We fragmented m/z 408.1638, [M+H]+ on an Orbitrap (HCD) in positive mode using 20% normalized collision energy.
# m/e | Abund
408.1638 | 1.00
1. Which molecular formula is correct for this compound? C19H20F3N5O2
